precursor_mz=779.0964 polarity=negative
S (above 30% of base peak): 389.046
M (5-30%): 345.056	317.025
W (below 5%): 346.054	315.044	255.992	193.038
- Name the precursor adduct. [2M-H]-
- Write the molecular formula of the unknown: C17H14N2O7S
- Ion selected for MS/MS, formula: C34H27N4O14S2-
- Which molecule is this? 7-(2-oxo-2,3-dihydro-1H-indole-5-sulfonamido)-2,3-dihydro-1,4-benzodioxine-6-carboxylic acid
- Structure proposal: O=C1Cc2cc(S(=O)(=O)Nc3cc4c(cc3C(=O)O)OCCO4)ccc2N1
- Instrument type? Bruker timsTOF Pro 2
- Which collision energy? stepped 20/40/60 eV
- Collision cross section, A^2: 252.8
